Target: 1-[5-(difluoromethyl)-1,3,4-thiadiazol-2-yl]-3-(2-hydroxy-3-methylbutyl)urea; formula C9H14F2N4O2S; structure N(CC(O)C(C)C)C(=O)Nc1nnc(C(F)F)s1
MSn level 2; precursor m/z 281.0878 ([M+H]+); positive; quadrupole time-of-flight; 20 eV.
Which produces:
152.010 100 C3H4F2N3S+
104.108 60 C5H14NO+
177.989 36 C4H2F2N3OS+
86.097 15 C5H12N+
154.006 5
Collision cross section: 158.8
